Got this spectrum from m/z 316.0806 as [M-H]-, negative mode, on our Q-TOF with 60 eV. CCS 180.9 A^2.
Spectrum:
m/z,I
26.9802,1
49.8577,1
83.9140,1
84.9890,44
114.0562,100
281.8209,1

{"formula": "C14H14F3NO4", "smiles": "O=C(O)C1CCN(C(=O)Cc2ccc(OC(F)(F)F)cc2)C1"}
